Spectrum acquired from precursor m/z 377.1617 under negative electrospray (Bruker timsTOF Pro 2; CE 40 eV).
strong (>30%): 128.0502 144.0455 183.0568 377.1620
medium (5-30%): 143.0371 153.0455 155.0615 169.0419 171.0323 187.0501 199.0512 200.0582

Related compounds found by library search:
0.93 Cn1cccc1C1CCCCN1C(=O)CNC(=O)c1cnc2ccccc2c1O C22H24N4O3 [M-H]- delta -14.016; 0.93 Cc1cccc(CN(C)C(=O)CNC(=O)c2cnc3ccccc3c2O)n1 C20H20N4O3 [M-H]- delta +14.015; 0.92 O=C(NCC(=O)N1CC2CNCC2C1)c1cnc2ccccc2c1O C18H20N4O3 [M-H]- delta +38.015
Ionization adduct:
[M-H]-
Possible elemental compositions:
C21H22N4O3 (-0.6 ppm), C12H24FN8O3P (-0.9 ppm), C12H27N8O2PS (-6.8 ppm); 86 CHNOPSFCl formulas within 10 ppm
What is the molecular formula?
C21H22N4O3
Structure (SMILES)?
C(=O)(NCC(=O)N1CCCC1c1cccn1C)c1cnc2ccccc2c1O
